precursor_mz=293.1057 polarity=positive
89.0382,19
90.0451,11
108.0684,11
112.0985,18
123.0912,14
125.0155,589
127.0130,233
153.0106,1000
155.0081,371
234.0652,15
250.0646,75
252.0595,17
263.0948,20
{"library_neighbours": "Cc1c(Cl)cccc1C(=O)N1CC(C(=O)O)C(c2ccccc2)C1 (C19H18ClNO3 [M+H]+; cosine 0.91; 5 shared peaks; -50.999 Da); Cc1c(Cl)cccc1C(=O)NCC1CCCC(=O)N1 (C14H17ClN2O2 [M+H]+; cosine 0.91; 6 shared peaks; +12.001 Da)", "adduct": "[M+H-CH3OH]+", "neutral_mass": "324.1241", "formula": "C16H21ClN2O3", "fragments": "250.0646 C13H13ClNO2+, 153.0106 C8H6ClO+, 125.0155 C7H6Cl+", "rdbe": "7", "smiles": "c1(Cl)cc(C)cc(C(=O)N2CCCC2(COC)C(=O)NC)c1", "instrument": "Bruker timsTOF Pro 2", "collision_energy": "40 eV", "ccs": "168.0"}
